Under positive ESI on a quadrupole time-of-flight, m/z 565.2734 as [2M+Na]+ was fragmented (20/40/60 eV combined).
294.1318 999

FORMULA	C13H21NO5
FRAGMENTS	294.1318 C13H21NNaO5+
RDBE	4
